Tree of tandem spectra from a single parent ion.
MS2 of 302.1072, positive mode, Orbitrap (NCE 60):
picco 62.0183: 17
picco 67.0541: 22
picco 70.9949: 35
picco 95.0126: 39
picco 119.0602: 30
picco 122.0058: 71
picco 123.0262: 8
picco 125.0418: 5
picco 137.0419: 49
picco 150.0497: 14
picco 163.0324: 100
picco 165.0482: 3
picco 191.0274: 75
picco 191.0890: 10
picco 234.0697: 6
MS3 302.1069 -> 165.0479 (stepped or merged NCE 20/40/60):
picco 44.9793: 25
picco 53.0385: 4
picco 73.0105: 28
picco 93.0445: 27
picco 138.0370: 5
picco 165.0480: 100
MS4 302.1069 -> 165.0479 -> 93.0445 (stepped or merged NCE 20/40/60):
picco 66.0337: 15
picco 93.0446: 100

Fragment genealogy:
C14H16N5OS+ -(C6H7N3O)-> C8H9N2S+ -(C3H4S)-> C5H5N2+
Name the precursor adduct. [M+H]+. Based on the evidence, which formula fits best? C14H15N5OS. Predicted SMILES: Cc1nc(-n2cccc2)sc1C(=O)NCCn1cccn1. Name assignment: 4-methyl-N-[2-(1H-pyrazol-1-yl)ethyl]-2-(1H-pyrrol-1-yl)-1,3-thiazole-5-carboxamide.
